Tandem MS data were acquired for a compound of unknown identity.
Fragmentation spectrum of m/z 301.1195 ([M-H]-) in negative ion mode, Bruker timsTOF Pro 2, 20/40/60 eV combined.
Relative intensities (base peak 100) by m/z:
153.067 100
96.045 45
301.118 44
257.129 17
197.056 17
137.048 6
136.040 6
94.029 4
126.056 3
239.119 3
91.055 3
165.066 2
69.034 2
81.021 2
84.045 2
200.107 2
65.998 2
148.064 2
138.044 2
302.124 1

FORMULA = C16H18N2O4
SMILES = Cc1noc(C)c1C(=O)N(CCc1ccccc1)CC(=O)O
